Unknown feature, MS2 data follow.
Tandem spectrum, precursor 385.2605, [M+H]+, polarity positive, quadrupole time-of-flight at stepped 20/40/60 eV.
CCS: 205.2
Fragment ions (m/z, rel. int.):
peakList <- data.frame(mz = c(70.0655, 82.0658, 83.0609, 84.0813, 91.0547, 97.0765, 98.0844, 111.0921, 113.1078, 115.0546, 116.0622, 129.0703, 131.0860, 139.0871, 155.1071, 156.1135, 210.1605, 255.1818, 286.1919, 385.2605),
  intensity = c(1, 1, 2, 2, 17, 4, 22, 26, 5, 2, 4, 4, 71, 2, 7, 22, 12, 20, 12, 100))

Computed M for [M+H]+: 385.2605 - 1.0073 = 384.2532
Mass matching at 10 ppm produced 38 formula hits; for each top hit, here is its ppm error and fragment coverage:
C19H33FN4O3 -1.2 ppm, 92%
C22H32N4O2 +1.8 ppm, 99%
C15H29FN10O +5.8 ppm, 88%
C19H36N4O2S -7.0 ppm, 92%
Top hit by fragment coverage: C22H32N4O2 [+1.8 ppm, RDBE 9]
Annotated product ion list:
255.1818 C12H23N4O2+, loss of C10H10
210.1605 C11H20N3O+, loss of C11H13NO
156.1135 C7H14N3O+, loss of C15H19NO
131.0860 C10H11+, loss of C12H22N4O2
111.0921 C6H11N2+, loss of C16H22N2O2
98.0844 C5H10N2+, loss of C17H23N2O2
91.0547 C7H7+, loss of C15H26N4O2; benzyl/tropylium
Fragment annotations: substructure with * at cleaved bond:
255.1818 *NC(=O)CN1CCN(CC(=O)N2CCCC2)CC1
210.1605 *CN1CCN(CC(=O)N2CCCC2)CC1
156.1135 *CN1CCN(CC(=O)N*)CC1
131.0860 *C1CCCc2ccccc21
Identified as 2-{4-[2-oxo-2-(pyrrolidin-1-yl)ethyl]piperazin-1-yl}-N-(1,2,3,4-tetrahydronaphthalen-1-yl)acetamide (C22H32N4O2); SMILES: O=C(CN1CCN(CC(=O)NC2CCCc3ccccc32)CC1)N1CCCC1
